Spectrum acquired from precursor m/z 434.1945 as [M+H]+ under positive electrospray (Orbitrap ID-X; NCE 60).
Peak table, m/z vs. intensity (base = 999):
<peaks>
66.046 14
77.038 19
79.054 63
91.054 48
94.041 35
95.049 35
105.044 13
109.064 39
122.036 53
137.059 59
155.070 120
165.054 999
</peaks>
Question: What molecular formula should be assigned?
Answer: C26H27NO5
Question: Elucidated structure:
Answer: COc1ccc(C(=O)N2CCc3cc(OC)c(OC)cc3C2c2ccccc2)cc1OC
